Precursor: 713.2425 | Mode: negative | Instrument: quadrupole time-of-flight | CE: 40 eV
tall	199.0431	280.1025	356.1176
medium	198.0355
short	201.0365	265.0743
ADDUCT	[2M-H]-
FORMULA	C16H23NO6S
RDBE	6
GROUPS	carboxylic acid, methoxy, sulfonamide, benzene ring, pyrrolidine
SMILES	COCC1(C(=O)O)CCCN1S(=O)(=O)c1ccc(OC)c(C)c1C
NAME	1-(4-methoxy-2,3-dimethylbenzenesulfonyl)-2-(methoxymethyl)pyrrolidine-2-carboxylic acid
